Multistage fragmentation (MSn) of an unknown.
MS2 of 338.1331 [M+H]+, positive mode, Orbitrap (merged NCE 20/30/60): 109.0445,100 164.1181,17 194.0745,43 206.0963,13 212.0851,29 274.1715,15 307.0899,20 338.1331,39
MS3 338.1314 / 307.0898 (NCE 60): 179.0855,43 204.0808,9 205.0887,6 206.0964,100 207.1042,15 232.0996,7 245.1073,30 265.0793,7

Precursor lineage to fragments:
C16H21FN3O2S+, minus CH5N gives C15H16FN2O2S+
Q: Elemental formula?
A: C16H20FN3O2S
Q: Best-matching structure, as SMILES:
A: Cn1ccc(C2CCCN(S(=O)(=O)Cc3ccccc3F)C2)n1
